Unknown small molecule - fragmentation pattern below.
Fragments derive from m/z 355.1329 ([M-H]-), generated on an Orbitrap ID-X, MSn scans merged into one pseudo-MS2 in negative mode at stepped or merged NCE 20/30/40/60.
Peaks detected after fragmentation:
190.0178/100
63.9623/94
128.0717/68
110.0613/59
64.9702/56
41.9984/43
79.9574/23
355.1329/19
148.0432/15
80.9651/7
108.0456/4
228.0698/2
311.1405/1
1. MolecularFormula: C16H24N2O5S
2. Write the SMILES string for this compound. COCCN(Cc1ccccc1)S(=O)(=O)N1CCC(C(=O)O)CC1
